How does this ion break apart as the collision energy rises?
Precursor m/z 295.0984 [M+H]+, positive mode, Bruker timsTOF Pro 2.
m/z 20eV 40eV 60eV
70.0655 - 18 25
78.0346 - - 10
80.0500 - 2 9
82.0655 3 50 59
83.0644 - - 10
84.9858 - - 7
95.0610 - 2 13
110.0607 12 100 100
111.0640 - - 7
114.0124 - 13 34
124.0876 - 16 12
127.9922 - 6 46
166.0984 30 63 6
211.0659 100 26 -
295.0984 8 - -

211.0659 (C8H11N4OS+) is most intense at low collision energy but is overtaken by 110.0607 (C6H8NO+) at high collision energy.
{"formula": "C11H14N6O2S", "smiles": "Cc1nc(C2CCCN2CC(=O)Nc2nncs2)no1", "name": "2-[2-(5-methyl-1,2,4-oxadiazol-3-yl)pyrrolidin-1-yl]-N-(1,3,4-thiadiazol-2-yl)acetamide"}
